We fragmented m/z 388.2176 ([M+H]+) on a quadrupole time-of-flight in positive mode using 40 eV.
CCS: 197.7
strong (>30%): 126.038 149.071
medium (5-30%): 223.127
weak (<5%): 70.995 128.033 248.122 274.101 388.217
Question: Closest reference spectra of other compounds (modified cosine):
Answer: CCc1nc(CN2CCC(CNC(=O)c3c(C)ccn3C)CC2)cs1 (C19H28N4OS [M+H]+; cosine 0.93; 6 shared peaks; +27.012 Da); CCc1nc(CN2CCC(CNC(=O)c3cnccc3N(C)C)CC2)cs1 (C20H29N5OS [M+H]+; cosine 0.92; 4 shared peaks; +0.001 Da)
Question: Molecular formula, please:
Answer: C20H29N5OS
Question: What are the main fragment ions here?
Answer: 223.127 C12H19N2S+, 149.071 C8H9N2O+, 126.038 C6H8NS+
Question: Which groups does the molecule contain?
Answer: amide; tertiary amine; piperidine; pyrazole; thiazole
Question: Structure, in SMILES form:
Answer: c1(C(=O)NCC2CCN(Cc3csc(CC)n3)CC2)cnn2c1CCCC2
